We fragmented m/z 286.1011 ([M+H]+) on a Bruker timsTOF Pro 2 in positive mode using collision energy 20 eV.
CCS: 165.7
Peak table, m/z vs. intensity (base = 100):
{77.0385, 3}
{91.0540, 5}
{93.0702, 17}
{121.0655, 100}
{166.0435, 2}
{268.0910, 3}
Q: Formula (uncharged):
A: C15H15N3OS
Q: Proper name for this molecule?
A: 3-({[4-(hydroxymethyl)phenyl]methyl}sulfanyl)-5,6-dimethylpyridazine-4-carbonitrile
Q: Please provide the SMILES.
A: Cc1nnc(SCc2ccc(CO)cc2)c(C#N)c1C
